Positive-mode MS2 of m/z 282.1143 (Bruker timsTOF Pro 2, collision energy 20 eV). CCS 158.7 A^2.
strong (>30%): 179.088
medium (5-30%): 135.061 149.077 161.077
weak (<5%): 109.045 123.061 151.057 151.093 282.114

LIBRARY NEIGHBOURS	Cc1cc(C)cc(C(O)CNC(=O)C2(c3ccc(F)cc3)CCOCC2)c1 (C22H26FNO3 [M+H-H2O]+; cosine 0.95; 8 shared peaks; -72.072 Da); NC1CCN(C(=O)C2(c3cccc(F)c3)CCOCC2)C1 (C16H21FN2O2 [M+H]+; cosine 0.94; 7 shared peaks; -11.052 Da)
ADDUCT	[M+H]+
NEUTRAL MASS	281.1063
CANDIDATE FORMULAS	C14H16FNO4 (+2.4 ppm), C12H21F2NS2 (-4.7 ppm), C5H15F4N7S (+8.7 ppm); 25 CHNOPSFCl formulas within 10 ppm
FORMULA	C14H16FNO4
FRAGMENTS	179.088 C11H12FO+, 161.077 C11H10F+, 149.077 C10H10F+, 135.061 C9H8F+, 109.045 C7H6F+
SMILES	C1COCCC1(C(=O)NCC(=O)O)c1cccc(F)c1
